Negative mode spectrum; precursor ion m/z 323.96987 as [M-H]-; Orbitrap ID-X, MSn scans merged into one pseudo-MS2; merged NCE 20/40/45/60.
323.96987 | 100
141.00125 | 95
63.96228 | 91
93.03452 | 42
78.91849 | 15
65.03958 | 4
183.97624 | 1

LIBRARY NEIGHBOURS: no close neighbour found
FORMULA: C13H12BrNO2S
DIAGNOSTIC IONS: 78.91849 = bromide
SMILES: Cc1cc(Br)ccc1NS(=O)(=O)c1ccccc1
NAME: N-(4-bromo-2-methylphenyl)benzenesulfonamide
